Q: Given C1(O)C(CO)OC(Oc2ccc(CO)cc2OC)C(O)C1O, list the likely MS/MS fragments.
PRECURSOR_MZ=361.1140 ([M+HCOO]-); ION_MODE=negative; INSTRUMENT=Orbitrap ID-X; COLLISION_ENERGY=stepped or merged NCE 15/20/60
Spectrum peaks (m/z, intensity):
(44.998,100) [CHO2-];(153.056,15) [C8H9O3-];(161.046,2) [C6H9O5-];(315.108,2) [C14H19O8-];(361.113,8)
